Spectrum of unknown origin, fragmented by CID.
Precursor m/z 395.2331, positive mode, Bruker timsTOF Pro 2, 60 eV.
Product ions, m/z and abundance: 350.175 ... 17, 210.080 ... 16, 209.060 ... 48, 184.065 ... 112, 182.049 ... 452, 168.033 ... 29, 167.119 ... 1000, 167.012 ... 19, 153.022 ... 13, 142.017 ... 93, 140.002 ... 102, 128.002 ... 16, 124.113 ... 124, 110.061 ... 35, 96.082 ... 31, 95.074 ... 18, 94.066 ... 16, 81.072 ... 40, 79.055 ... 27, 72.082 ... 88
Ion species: [M+H]+. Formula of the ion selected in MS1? C19H32ClN6O+. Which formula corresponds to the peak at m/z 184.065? C8H11ClN3+. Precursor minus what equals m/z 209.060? C10H22N2O. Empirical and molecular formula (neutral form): C19H31ClN6O. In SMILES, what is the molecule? CN(C)CCN1CCC(CNC(=O)c2nc(N3CCCC3)ncc2Cl)CC1.
